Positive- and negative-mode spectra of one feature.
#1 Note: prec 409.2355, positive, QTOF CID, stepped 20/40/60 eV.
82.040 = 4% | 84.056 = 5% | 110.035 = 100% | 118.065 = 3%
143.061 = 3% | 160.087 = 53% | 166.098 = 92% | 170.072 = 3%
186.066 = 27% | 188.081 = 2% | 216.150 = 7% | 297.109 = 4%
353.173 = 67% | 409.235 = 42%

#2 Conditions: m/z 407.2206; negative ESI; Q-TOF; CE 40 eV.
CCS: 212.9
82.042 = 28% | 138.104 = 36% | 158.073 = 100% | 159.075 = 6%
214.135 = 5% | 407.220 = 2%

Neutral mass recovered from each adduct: 408.2282 from 409.2355 as [M+H]+, 408.2279 from 407.2206 as [M-H]-.
1. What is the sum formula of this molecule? C22H28N6O2
2. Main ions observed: from the [M-H]- precursor, 214.135 C13H16N3-; 158.073 C9H8N3-; 138.104 C7H12N3-; 82.042 C3H4N3-
3. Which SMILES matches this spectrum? CC(C)Cn1nccc1NC(=O)C(=O)Nc1cc(-c2ccccc2)nn1C(C)(C)C
